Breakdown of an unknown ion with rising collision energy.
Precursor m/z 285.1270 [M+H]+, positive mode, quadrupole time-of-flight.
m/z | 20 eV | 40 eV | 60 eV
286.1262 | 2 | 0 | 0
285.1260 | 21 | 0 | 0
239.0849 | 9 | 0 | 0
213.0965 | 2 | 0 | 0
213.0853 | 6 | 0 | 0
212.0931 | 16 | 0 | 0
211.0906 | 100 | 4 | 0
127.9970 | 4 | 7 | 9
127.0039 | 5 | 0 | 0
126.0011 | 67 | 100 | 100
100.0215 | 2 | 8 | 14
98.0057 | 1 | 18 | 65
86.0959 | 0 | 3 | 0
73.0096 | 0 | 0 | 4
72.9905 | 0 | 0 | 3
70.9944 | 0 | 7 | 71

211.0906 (C10H15N2OS+) rules the low-energy spectrum, and 126.0011 (C5H4NOS+) rules the high-energy one.
formula: C13H20N2O3S
smiles: CCOC(=O)C(C)(NC(=O)c1scnc1C)C(C)C
name: ethyl 2,3-dimethyl-2-[(4-methyl-1,3-thiazol-5-yl)formamido]butanoate
